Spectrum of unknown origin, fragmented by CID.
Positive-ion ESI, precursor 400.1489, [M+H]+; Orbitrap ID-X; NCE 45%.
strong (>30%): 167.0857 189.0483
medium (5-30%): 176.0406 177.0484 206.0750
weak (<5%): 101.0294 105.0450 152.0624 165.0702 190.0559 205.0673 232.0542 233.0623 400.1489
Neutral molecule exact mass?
399.1405
Main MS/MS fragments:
206.0750 C10H12N3S+, 189.0483 C10H9N2S+, 177.0484 C9H9N2S+, 176.0406 C9H8N2S+, 167.0857 C13H11+
Suggest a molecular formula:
C24H21N3OS
Note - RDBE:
16
Class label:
Benzene and substituted derivatives / Diphenylmethanes
Substructure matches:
amide, benzene ring, pyridine, thiazole
2D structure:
O=C(NCCc1csc(-c2ccncc2)n1)C(c1ccccc1)c1ccccc1
